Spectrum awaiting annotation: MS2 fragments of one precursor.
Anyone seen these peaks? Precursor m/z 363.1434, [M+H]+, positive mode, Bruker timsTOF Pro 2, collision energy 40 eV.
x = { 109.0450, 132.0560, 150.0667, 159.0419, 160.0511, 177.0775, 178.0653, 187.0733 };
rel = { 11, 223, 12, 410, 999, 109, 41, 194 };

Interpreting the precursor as [M+H]+ gives M = 363.1434 - 1.0073, i.e. 362.1361 Da.
Elemental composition C18H17F3N4O (+1.9 ppm, RDBE 11), picked from 101 formulas within 10 ppm.
Proposed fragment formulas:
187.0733 C10H10F3+, loss of C8H8N4O
177.0775 C8H9N4O+, loss of C10H9F3
160.0511 C8H6N3O+, loss of C10H12F3N
132.0560 C7H6N3+, loss of C11H12F3NO
Substructures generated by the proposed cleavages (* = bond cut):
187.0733 *C(C)(C)c1ccc(C(F)(F)F)cc1
177.0775 *NC(=O)c1ccnc2c1ncn2C
160.0511 *C(=O)c1ccnc2c1ncn2C
132.0560 *c1ccnc2c1ncn2C
The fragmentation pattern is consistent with Cn1cnc2c(C(=O)NC(C)(C)c3ccc(C(F)(F)F)cc3)ccnc21, formula C18H17F3N4O.
